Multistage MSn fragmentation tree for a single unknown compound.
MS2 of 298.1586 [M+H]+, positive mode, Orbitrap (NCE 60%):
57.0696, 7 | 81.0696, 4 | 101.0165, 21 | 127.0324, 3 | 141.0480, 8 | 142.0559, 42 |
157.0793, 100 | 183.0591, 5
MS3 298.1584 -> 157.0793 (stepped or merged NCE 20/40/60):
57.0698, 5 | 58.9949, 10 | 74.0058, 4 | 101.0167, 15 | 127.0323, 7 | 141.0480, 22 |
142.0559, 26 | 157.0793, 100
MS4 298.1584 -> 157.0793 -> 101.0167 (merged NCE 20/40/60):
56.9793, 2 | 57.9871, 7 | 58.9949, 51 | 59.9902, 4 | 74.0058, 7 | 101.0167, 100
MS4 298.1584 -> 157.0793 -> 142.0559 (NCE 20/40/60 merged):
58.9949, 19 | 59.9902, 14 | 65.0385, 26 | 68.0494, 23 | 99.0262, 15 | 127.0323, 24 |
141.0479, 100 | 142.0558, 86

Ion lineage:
C14H24N3O2S+ -(C7H11NO2)-> C7H13N2S+ -(C4H8)-> C3H5N2S+
C14H24N3O2S+ -(C7H11NO2)-> C7H13N2S+ -(CH3)-> C6H10N2S+
- Candidate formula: C14H23N3O2S
- Output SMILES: N(C(=O)Nc1ncc(C(C)(C)C)s1)C1CC(O)C1(C)C
- Identify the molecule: 1-(5-tert-butyl-1,3-thiazol-2-yl)-3-(3-hydroxy-2,2-dimethylcyclobutyl)urea
